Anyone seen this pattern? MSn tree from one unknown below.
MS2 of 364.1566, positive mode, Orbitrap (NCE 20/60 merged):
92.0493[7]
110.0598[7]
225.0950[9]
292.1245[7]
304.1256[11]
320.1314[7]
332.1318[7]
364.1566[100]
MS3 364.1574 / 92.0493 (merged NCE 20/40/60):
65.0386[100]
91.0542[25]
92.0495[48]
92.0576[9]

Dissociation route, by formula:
C20H19FN5O+, minus C14H13FN4O gives C6H6N+
1. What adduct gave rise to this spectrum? [M+H]+
2. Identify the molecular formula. C20H18FN5O
3. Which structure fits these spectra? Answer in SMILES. Cc1cccc(-c2[nH]ncc2-c2ccc(F)c(-c3cnn(CCO)c3)c2)n1
